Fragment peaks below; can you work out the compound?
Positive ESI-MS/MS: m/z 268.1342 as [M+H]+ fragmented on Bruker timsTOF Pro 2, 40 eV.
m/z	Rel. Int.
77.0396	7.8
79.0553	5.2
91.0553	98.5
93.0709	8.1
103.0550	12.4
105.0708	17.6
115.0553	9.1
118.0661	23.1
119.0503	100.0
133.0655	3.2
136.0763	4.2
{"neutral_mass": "267.1259", "precursor_ion": "C17H18NO2+", "fragments": "119.0503 C8H7O+; 118.0661 C8H8N+; 105.0708 C8H9+; 103.0550 C8H7+; 91.0553 C7H7+", "diagnostic_ions": "77.0396 = phenyl", "formula": "C17H17NO2", "rdbe": "10", "groups": "amide, benzene ring", "smiles": "Cc1ccc(C(=O)NC2(c3ccccc3)COC2)cc1"}
